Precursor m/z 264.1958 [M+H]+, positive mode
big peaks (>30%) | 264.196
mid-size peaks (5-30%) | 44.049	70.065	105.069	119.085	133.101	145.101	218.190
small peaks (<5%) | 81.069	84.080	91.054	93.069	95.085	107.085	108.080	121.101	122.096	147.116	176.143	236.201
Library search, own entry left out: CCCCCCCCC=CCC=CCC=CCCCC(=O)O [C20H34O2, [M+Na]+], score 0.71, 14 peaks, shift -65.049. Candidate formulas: C16H25NO2 (0.0 ppm), C9H25N7S (-2.6 ppm), C13H26FNO3 (-4.4 ppm); 4 CHNOPSFCl formulas within 5 ppm. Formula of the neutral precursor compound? C16H25NO2. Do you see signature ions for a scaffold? 70.065 = pyrrolinium (proline/pyrrolidine immonium). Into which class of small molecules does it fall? Organoheterocyclic compounds > Indoles and derivatives. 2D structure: CC(C)C1C2OC(=O)C1C1CCC3CN(C)C2C31C. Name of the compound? Dendrobine. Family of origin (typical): Orchidaceae. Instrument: Orbitrap ID-X. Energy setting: 60% (normalized).
